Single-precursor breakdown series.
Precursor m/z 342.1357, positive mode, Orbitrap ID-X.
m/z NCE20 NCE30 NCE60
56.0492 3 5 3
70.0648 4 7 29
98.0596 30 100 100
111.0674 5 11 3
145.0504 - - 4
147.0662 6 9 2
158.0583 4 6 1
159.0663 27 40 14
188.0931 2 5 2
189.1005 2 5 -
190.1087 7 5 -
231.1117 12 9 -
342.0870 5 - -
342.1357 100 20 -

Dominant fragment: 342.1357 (C17H17FN5O2+) at low energy, 98.0596 (C5H8NO+) at high energy.
{"adduct": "[M+H]+", "fragments": "159.0663 C8H7N4+; 98.0596 C5H8NO+; 70.0648 C4H8N+", "formula": "C17H16FN5O2", "smiles": "CN(C(=O)COc1ccc(F)cc1)C1CN(c2nccnc2C#N)C1", "name": "N-[1-(3-Cyanopyrazin-2-yl)azetidin-3-yl]-2-(4-fluorophenoxy)-N-methylacetamide"}
